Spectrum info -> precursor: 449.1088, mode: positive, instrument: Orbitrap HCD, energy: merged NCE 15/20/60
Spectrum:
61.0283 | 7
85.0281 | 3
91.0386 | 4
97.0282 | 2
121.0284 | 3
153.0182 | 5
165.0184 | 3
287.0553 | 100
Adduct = [M+H]+
Formula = C21H20O11
Np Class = Shikimates and Phenylpropanoids; Flavonoids
Smiles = O=c1c(OC2OC(CO)C(O)C(O)C2O)c(-c2ccc(O)cc2)oc2cc(O)cc(O)c12
